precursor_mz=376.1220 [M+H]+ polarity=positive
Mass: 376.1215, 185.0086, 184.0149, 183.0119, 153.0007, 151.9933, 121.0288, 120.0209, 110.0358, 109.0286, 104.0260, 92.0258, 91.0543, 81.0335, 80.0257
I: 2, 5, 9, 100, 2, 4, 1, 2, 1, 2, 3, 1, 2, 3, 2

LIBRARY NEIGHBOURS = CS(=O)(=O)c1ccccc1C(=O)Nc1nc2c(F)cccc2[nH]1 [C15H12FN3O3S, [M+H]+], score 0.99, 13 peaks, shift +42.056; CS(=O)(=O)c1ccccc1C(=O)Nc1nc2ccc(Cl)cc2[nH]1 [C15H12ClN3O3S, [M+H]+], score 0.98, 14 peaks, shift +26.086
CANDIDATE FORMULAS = C12H21N7O3S2 (0.0 ppm), C19H21NO5S (+1.8 ppm), C12H19ClFN9S (-2.5 ppm), C15H20F2N3O4P (-3.3 ppm), C13H24Cl2FN3O4 (+5.2 ppm); 103 CHNOPSFCl formulas within 10 ppm
FORMULA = C19H21NO5S
PRECURSOR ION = C19H22NO5S+
FRAGMENTS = 183.0119 C8H7O3S+; 151.9933 C7H4O2S+; 104.0260 C7H4O+
SMILES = O(CC1CCCO1)c1cccc(NC(=O)c2ccccc2S(C)(=O)=O)c1
INSTRUMENT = Bruker timsTOF Pro 2
COLLISION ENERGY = 20/40/60 eV combined
CCS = 182.5
